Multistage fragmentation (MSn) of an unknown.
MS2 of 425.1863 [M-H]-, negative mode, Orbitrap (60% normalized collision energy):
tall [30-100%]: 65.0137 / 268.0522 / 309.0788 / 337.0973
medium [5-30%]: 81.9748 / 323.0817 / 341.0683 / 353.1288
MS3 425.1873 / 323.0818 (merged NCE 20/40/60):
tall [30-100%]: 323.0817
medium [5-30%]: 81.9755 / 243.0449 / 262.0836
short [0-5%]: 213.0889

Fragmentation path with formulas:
C20H25N8OS-, minus C6H14O gives C14H11N8S-
Question: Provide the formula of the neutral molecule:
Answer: C20H26N8OS
Question: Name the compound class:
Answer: Imidazopyrazines
Question: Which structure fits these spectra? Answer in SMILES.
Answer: N(c1cc(CN(CC)C(C)(C)CO)ns1)c1nc(C)cn2c(-c3cn[nH]c3)cnc12
